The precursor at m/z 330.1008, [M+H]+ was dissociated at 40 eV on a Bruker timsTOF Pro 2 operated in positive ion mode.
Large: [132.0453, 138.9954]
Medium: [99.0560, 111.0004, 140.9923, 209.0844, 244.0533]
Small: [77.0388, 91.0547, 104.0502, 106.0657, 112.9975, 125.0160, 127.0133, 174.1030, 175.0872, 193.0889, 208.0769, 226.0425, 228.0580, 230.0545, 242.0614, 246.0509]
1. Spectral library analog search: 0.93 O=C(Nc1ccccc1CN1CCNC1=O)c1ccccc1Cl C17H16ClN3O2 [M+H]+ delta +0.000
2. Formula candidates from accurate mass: C17H16ClN3O2 (+1.3 ppm), C12H19ClF3N3S (-1.5 ppm), C9H17ClF5N3O2 (+1.8 ppm), C11H23NO6S2 (-9.6 ppm); 61 CHNOPSFCl formulas within 10 ppm
3. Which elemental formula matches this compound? C17H16ClN3O2
4. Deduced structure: C1CN(Cc2ccccc2NC(=O)c2cccc(Cl)c2)C(=O)N1
